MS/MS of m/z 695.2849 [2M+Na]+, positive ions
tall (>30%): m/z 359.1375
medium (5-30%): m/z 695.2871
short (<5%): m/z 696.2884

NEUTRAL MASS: 336.1474
FORMULA: C20H20N2O3
INSTRUMENT: Bruker timsTOF Pro 2
COLLISION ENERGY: 20 eV
CCS: 258.9
